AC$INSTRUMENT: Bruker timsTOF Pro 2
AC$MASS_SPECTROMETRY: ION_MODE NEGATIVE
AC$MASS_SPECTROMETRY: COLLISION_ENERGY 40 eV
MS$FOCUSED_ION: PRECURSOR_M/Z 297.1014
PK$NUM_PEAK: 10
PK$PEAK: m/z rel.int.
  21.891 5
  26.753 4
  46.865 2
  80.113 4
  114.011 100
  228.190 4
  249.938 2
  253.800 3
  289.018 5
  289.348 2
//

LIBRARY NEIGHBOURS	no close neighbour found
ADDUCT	[M-H]-
FORMULA	C14H19ClN2O3
SMILES	C1(CCC(=O)O)CCCN(C(=O)c2cc(Cl)cn2C)C1
NAME	3-[1-(4-chloro-1-methyl-1H-pyrrole-2-carbonyl)piperidin-3-yl]propanoic acid
